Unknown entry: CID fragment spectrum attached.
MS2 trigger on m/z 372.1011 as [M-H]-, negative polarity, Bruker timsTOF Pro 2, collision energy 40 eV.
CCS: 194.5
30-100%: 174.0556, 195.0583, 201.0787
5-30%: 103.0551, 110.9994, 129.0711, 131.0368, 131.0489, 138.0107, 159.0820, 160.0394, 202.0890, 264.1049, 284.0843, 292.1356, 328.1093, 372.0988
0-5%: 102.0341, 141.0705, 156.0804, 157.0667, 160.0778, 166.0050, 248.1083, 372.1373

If [M-H]- is correct, the neutral compound is 372.1011 + 1.0073 = 373.1084 Da.
Accurate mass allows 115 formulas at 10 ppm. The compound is C20H20ClNO4 (+0.8 ppm, 11 rings plus double bonds).
MS2 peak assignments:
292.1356 C19H18NO2-, loss of CHClO2
201.0787 C12H11NO2-, loss of C8H8ClO2
195.0583 C11H12ClO-, loss of C9H7NO3
174.0556 C10H8NO2-, loss of C10H11ClO2
159.0820 C11H11O-, loss of C9H8ClNO3
Conclusion: 4-({[4-(2-chlorophenyl)oxan-4-yl]formamido}methyl)benzoic acid, C20H20ClNO4, O=C(O)c1ccc(CNC(=O)C2(c3ccccc3Cl)CCOCC2)cc1.
